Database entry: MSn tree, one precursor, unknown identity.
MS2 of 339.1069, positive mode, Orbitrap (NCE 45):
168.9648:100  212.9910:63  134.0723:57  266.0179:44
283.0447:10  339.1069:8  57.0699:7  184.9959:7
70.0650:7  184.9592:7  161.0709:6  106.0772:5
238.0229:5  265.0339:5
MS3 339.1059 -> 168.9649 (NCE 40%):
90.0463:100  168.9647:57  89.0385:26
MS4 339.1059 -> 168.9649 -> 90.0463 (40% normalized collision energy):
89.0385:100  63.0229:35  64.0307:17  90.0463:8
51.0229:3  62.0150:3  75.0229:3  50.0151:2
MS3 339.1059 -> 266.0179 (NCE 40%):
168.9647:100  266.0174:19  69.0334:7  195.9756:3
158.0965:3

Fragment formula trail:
C16H24BrN2O+ -(C9H18N2O)-> C7H6Br+ -(Br)-> C7H6+
C16H24BrN2O+ -(C4H11N)-> C12H13BrNO+
Adduct	[M+H]+
Formula	C16H23BrN2O
Smiles	CCOc1ccc(Br)cc1CNC1CN2CCC1CC2
